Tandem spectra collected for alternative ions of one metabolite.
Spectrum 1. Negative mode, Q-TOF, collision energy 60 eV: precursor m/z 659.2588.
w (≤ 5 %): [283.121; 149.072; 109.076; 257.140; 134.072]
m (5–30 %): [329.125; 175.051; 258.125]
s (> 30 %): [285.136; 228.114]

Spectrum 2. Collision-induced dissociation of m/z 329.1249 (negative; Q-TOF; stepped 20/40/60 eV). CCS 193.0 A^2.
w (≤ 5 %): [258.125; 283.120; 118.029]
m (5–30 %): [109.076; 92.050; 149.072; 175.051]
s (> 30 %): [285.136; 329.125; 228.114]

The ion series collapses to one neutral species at 330.1330 from 659.2588 as [2M-H]-; 330.1322 from 329.1249 as [M-H]-.
Formula: C16H18N4O4
Fragments: from the [M-H]- precursor, 285.136 C15H17N4O2-; 228.114 C13H14N3O-; 149.072 C8H9N2O-; 109.076 C6H9N2-; 92.050 C6H6N-
Smiles: Cc1nn(C)c(C)c1C(=O)Nc1ccc(C(=O)NCC(=O)O)cc1
